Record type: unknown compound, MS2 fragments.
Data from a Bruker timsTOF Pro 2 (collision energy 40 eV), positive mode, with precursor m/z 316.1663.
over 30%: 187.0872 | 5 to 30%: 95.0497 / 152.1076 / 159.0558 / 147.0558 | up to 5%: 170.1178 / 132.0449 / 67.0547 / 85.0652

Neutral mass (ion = [M+H]+): 316.1663 - 1.0073 = 315.1590 Da.
Accurate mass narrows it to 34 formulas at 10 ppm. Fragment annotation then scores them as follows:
C8H23FN7O3P +2.0 ppm, 83%
C17H21N3O3 +2.3 ppm, 100%
C8H26N7O2PS -5.1 ppm, 83%
C11H22N7O2P +5.6 ppm, 26%
C10H18FN9O2 +7.2 ppm, 94%
Preferred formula C17H21N3O3 -- +2.3 ppm, RDBE 9, strongest fragment support.
Peak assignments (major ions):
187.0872 C11H11N2O+, loss of C6H11NO2
170.1178 C9H16NO2+, loss of C8H6N2O
159.0558 C9H7N2O+, loss of C8H15NO2
152.1076 C9H14NO+, loss of C8H8N2O2
147.0558 C8H7N2O+, loss of C9H15NO2
95.0497 C6H7O+, loss of C11H15N3O2
Substructure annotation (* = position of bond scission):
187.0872 *C(C)Cn1ncc2ccccc2c1=O
170.1178 *CC(C)NC(=O)C1(O)CCCC1
159.0558 *Cn1ncc2ccccc2c1=O
152.1076 *CC(C)NC(=O)C1(*)CCCC1
The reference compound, c1ccc2c(=O)n(CC(C)NC(=O)C3(O)CCCC3)ncc2c1, has the formula C17H21N3O3.
